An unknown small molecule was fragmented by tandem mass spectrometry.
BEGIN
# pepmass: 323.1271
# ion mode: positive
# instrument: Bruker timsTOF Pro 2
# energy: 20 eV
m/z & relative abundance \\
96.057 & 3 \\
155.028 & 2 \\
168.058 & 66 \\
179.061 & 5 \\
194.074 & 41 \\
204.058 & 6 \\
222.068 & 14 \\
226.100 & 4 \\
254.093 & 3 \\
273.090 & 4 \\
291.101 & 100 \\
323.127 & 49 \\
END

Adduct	[M+H]+
Formula	C15H19ClN4O2
Smiles	COC(c1ccc(Cl)cc1)C(C)NC(=O)C(C)n1cncn1
